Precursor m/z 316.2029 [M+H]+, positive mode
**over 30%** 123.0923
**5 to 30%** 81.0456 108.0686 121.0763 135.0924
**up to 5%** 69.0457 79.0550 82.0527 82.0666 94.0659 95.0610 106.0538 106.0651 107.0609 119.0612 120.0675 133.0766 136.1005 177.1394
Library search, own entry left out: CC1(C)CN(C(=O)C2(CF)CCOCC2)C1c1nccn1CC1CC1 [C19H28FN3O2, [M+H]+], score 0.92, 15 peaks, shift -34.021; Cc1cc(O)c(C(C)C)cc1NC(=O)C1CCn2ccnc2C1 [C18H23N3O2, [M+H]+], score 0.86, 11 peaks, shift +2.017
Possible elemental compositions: C18H25N3O2 (+3.0 ppm), C15H29ClF3N (+5.0 ppm), C13H25F4N3O (+7.1 ppm); 19 CHNOPSFCl formulas within 10 ppm
Neutral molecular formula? C18H25N3O2
Fragment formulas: 135.0924 C8H11N2+, 123.0923 C7H11N2+, 121.0763 C7H9N2+, 108.0686 C6H8N2+, 81.0456 C4H5N2+
Functional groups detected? amide, imidazole, alkyne
Give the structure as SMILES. C(#C)COCCC(=O)N1CC(C)(C)C1c1nccn1CC1CC1
Instrument: Bruker timsTOF Pro 2
Energy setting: 60 eV
CCS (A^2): 172.2
